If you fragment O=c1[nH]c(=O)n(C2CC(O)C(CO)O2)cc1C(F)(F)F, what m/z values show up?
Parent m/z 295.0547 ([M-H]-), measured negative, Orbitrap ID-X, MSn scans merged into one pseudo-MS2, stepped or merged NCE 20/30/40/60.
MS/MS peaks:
major: 41.998 [CNO-] / 162.017 / 295.055 [C10H10F3N2O5-]. moderate: 50.003 / 66.035 / 96.025 / 115.000 / 116.031 / 159.001 [C5HF2N2O2-] / 178.996 / 179.007 [C5H2F3N2O2-] / 180.028 / 222.038 [C8H7F3NO3-] / 252.049 [C9H9F3NO4-]. minor: 74.003 / 87.005 / 108.990 / 142.031 / 160.021 / 204.027 [C8H5F3NO2-].
